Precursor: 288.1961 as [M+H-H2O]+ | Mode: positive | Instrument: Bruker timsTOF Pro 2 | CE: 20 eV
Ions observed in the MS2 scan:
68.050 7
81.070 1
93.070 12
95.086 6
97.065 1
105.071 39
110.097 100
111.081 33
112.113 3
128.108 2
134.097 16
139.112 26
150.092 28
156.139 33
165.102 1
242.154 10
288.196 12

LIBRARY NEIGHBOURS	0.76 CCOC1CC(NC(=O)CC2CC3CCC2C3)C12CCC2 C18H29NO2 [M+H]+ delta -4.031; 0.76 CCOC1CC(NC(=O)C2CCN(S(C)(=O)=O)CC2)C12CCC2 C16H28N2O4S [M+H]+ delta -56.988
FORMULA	C18H27NO3
FRAGMENTS	156.139 C9H18NO+; 110.097 C7H12N+; 105.071 C8H9+
SMILES	CCOC1CC(O)(CNC(=O)C(C)c2ccccc2)C1(C)C
NAME	(2R)-N-[(3-ethoxy-1-hydroxy-2,2-dimethylcyclobutyl)methyl]-2-phenylpropanamide
